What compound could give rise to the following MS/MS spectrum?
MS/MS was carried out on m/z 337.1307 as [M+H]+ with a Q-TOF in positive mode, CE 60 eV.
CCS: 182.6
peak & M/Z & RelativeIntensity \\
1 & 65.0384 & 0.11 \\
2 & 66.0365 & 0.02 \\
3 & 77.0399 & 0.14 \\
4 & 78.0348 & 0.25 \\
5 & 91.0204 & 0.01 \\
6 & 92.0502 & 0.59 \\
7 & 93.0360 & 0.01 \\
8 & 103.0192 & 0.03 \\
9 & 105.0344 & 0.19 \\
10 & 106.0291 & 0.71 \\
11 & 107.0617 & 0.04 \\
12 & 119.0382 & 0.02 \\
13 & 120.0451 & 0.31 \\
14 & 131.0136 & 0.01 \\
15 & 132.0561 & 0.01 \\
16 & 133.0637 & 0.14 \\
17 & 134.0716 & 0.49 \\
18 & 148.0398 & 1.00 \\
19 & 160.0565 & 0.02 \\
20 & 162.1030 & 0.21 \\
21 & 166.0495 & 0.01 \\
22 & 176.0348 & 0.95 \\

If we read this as [M+H]+, the neutral should be 337.1307 - 1.0073 = 336.1234 Da.
For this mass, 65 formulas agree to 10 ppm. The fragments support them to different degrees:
C15H17FN4O4 +0.1 ppm, 100%
C13H19F3N4OS +0.8 ppm, 100%
C11H16N10OS +1.5 ppm, 100%
C9H18FN8O3P +3.2 ppm, 100%
C18H16N4O3 +3.5 ppm, 99%
Parsimony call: C18H16N4O3 (+3.5 ppm, RDBE 13) beats C15H17FN4O4, which covers the fragments equally but needs more heteroatom kinds.
Assigned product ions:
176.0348 C9H6NO3+, loss of C9H11N3
148.0398 C8H6NO2+, loss of C10H11N3O
134.0716 C7H8N3+, loss of C11H9NO3
120.0451 C7H6NO+, loss of C11H11N3O2
106.0291 C6H4NO+, loss of C12H13N3O2
92.0502 C6H6N+, loss of C12H11N3O3
78.0348 C5H4N+, loss of C13H13N3O3
Putative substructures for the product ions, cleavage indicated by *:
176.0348 *C(=O)c1ccc2c(c1)OCC(=O)N2
148.0398 *c1ccc2c(c1)OCC(=O)N2
134.0716 *Nc1nc2ccccc2n1*
These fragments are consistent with N-(1-ethyl-1H-1,3-benzodiazol-2-yl)-3-oxo-3,4-dihydro-2H-1,4-benzoxazine-7-carboxamide, C18H16N4O3 (CCn1c(NC(=O)c2ccc3c(c2)OCC(=O)N3)nc2ccccc21).
